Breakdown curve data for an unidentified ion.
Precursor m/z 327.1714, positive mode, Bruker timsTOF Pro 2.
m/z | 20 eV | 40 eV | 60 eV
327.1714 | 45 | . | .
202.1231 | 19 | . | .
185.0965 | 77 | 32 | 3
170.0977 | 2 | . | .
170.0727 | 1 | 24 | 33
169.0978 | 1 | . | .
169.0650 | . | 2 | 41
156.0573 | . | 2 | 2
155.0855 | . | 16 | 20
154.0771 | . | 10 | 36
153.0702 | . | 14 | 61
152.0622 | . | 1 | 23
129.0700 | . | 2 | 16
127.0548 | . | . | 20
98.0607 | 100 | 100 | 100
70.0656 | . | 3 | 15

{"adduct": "[M+H]+", "fragments": "202.1231 C13H16NO+; 185.0965 C13H13O+; 170.0727 C12H10O+; 169.0650 C12H9O+; 155.0855 C12H11+; 154.0771 C12H10+; 153.0702 C12H9+; 152.0622 C12H8+", "formula": "C19H22N2O3", "smiles": "c1ccc2c(CCNC(=O)C3CCC(=O)N3C)c(OC)ccc2c1"}
